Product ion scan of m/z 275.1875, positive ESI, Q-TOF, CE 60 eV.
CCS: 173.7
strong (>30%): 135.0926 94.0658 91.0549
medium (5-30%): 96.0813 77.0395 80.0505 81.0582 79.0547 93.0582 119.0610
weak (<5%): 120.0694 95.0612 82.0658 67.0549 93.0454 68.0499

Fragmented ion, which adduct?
[M+H]+
MONOISOTOPIC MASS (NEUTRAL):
274.1794
Candidate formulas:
C13H27N2O2P (-2.9 ppm), C15H22N4O (+3.1 ppm), C14H26O5 (+8.0 ppm), C8H19FN10 (+8.8 ppm), C12H26N4OS (-9.2 ppm); 9 CHNOPSFCl formulas within 10 ppm
State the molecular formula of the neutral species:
C15H22N4O
Title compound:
rac-(1R,5R)-N-[(5-cyclopropyl-1-methyl-1H-pyrazol-3-yl)methyl]-3-azabicyclo[3.2.0]heptane-1-carboxamide
Suggested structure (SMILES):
Cn1nc(CNC(=O)C23CCC2CNC3)cc1C1CC1
